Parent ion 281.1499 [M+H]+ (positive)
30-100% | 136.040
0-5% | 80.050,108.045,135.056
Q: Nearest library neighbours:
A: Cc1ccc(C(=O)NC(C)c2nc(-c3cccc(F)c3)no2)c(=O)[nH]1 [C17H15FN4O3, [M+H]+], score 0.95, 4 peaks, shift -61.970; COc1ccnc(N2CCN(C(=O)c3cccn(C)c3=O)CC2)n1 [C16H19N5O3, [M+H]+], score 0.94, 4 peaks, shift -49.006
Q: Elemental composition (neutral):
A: C14H20N2O4
Q: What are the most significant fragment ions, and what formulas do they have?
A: 136.040 C7H6NO2+
Q: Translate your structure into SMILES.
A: CCC(CC)(CNC(=O)c1cccn(C)c1=O)C(=O)O
Q: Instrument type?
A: Bruker timsTOF Pro 2
Q: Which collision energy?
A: 40 eV
Q: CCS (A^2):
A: 162.4
